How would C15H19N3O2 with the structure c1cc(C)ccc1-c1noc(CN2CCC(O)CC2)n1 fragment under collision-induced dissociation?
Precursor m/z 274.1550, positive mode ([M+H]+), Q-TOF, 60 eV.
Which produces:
# mz,intensity
114.092,1.00
96.081,0.14
84.081,0.03
71.050,0.05
70.065,0.03
